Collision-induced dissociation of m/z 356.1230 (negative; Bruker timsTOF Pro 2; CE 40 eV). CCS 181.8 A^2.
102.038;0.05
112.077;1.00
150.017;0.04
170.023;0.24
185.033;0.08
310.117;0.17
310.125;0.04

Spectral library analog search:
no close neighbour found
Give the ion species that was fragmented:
[M+HCOO]-
Which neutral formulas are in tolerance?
C15H16F3N3O (+0.8 ppm), C15H22ClN3S (+8.0 ppm), C14H24Cl2FNO (+9.3 ppm); 35 CHNOPSFCl formulas within 10 ppm
Anyone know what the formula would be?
C15H16F3N3O
Identify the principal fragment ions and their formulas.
310.117 C15H15F3N3O-; 170.023 C8H3F3N-; 112.077 C6H10NO-
Loss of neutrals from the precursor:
CH2O2 (formic acid from the adduct) to 310.117
Note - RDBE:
8
Notes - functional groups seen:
amide, aniline nitrogen, nitrile, benzene ring, piperidine, trifluoromethyl
Which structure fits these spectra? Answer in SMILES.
CC(=O)NC1CCN(c2ccc(C#N)c(C(F)(F)F)c2)CC1
Compound:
N-{1-[4-cyano-3-(trifluoromethyl)phenyl]piperidin-4-yl}acetamide
